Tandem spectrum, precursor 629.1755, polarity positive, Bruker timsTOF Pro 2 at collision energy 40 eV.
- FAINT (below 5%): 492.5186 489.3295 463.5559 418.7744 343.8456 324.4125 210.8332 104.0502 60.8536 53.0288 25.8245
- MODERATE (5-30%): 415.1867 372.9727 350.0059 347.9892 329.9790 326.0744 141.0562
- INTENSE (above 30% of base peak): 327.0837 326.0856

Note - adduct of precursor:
[2M+Na]+
Neutral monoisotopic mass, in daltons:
303.0941
Neutral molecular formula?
C13H18FNO4S
Precursor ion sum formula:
C26H36F2N2NaO8S2+
Which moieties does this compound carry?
methoxy, aniline nitrogen, sulfonamide, benzene ring, aryl fluoride
Which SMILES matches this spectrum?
C1CC(CS(=O)(=O)Nc2ccc(F)cc2OC)(OC)C1
